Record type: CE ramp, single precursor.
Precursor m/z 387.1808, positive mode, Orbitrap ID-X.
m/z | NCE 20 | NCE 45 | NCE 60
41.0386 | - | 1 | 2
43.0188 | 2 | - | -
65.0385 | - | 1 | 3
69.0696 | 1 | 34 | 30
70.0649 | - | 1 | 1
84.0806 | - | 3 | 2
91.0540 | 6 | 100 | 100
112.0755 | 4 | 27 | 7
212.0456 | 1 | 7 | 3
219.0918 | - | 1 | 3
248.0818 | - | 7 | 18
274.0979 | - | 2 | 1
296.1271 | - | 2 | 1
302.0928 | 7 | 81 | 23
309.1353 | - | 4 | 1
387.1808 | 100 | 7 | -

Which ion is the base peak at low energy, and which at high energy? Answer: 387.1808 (C23H23N4O2+) and 91.0540 (C7H7+), respectively.
Question: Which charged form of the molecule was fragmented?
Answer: [M+H]+
Question: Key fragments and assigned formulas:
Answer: 302.0928 C18H12N3O2+; 112.0755 C6H10NO+; 91.0540 C7H7+; 69.0696 C5H9+
Question: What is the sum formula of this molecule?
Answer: C23H22N4O2
Question: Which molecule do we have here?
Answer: 5-BENZYL-7-(PIPERIDINE-1-CARBONYL)-4H,5H-PYRAZOLO[1,5-A]QUINOXALIN-4-ONE
Question: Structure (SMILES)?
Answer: O=C(c1ccc2c(c1)n(Cc1ccccc1)c(=O)c1ccnn12)N1CCCCC1
